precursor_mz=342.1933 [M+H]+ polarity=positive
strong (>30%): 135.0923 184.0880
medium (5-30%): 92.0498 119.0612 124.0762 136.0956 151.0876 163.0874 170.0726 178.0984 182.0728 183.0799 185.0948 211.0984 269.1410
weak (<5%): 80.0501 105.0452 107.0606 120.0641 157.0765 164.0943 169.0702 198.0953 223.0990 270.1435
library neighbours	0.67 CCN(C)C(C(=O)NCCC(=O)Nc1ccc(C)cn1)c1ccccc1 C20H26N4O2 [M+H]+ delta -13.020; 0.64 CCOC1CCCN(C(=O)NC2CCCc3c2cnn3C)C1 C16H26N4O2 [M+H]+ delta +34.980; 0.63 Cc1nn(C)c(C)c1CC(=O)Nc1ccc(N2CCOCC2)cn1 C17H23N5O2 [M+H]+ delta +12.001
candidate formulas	C18H23N5O2 (+2.5 ppm), C10H28ClN9S (-4.9 ppm), C13H23F4N5O (+6.3 ppm), C23H23N3 (-9.3 ppm); 32 CHNOPSFCl formulas within 10 ppm
formula	C18H23N5O2
rdbe	10
groups	amide, tertiary amine, pyridine, morpholine
smiles	c1cncc(C(C(=O)Nc2ccc(N3CCOCC3)cn2)N(C)C)c1
instrument	Bruker timsTOF Pro 2
collision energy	60 eV
ccs	190.4
